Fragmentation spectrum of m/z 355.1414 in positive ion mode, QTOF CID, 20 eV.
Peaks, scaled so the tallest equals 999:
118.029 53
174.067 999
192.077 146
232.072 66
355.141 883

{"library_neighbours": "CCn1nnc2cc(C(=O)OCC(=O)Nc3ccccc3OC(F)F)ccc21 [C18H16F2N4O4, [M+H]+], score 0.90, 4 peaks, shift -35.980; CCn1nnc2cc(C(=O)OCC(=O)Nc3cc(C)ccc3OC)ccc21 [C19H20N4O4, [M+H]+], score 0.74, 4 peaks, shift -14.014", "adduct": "[M+H]+", "candidate_formulas": "C17H26Cl2F2O (+3.5 ppm), C18H18N4O4 (+3.7 ppm), C10H19F5N4O4 (+4.2 ppm), C16H20F2N4OS (+4.3 ppm); 77 CHNOPSFCl formulas within 10 ppm", "formula": "C18H18N4O4", "rdbe": "12", "smiles": "CCn1nnc2cc(C(=O)OCC(=O)Nc3ccc(OC)cc3)ccc21"}
